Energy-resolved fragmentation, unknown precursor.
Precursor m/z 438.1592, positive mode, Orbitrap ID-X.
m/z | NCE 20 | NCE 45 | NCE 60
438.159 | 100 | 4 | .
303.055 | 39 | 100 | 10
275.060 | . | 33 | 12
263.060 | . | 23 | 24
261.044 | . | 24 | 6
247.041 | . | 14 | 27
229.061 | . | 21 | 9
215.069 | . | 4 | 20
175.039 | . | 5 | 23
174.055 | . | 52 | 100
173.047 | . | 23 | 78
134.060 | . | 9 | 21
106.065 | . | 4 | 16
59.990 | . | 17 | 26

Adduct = [M+H]+
Fragments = 303.055 C13H11N4O3S+, 275.060 C12H11N4O2S+, 263.060 C11H11N4O2S+, 261.044 C11H9N4O2S+, 134.060 C8H8NO+, 106.065 C7H8N+, 59.990 CH2NS+
Formula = C22H23N5O3S
Name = 2-{[4-amino-5-(7-methoxy-1-benzofuran-2-yl)-4H-1,2,4-triazol-3-yl]sulfanyl}-N-[2-(propan-2-yl)phenyl]acetamide
Smiles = COc1cccc2cc(-c3nnc(SCC(=O)Nc4ccccc4C(C)C)n3N)oc12
